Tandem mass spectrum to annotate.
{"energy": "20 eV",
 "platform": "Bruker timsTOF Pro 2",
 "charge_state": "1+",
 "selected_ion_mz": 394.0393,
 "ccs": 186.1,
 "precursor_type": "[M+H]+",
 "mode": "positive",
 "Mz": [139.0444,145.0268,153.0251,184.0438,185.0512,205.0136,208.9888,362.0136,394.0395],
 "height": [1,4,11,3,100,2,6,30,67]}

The [M+H]+ assignment implies a neutral mass of 394.0393 - 1.0073 = 393.0320 Da.
Accurate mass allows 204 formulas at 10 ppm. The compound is C15H14F3NO4S2 (+1.0 ppm, 8 rings plus double bonds).
Fragment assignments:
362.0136 C14H11F3NO3S2+, loss of methanol (CH4O)
145.0268 C7H4F3+, loss of C8H11NO4S2
What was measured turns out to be COC(=O)c1c(NS(=O)(=O)c2ccccc2C(F)(F)F)sc(C)c1C, i.e. C15H14F3NO4S2.
